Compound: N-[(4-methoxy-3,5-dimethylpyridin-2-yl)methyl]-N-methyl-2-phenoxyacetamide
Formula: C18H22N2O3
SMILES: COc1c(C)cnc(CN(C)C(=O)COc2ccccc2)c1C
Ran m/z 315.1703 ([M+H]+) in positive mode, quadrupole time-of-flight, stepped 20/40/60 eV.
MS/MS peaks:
315.171,100
150.092,55
120.081,52
77.039,30
93.070,24
179.119,22
221.129,21
181.134,16
136.076,16
91.055,11
148.076,7
163.087,6
